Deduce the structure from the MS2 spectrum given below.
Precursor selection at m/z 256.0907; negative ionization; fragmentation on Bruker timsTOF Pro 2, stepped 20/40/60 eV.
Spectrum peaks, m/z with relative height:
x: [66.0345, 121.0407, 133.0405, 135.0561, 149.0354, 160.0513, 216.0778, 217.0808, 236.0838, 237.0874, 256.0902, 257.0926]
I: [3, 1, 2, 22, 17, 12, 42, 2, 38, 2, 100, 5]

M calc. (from [M-H]-): 256.0907 + 1.0073 = 257.0980 Da
Within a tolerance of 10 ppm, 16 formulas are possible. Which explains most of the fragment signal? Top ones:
C12H17FNO2P -0.5 ppm, 28%
C11H13F2N3O2 +1.5 ppm, 65%
C6H14ClF2N7 +4.9 ppm, 28%
C6H16FN5O3S +8.5 ppm, 38%
Fragment-based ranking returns C11H13F2N3O2; error = +1.5 ppm, RDBE = 6.
Fragment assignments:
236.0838 C11H11FN3O2-, loss of hydrogen fluoride (FH)
216.0778 C11H10N3O2-, loss of F2H2
160.0513 C8H6N3O-, loss of C3H6F2O
149.0354 C7H5N2O2-, loss of C4H7F2N
135.0561 C7H7N2O-, loss of C4H5F2NO
Substructure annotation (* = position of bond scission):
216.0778 *C(*)C(C)NC(=O)c1cc(=O)[nH]c(C2CC2)n1
135.0561 *c1cc(=O)[nH]c(C2CC2)n1
What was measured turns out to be CC(NC(=O)c1cc(=O)[nH]c(C2CC2)n1)C(F)F, i.e. C11H13F2N3O2.
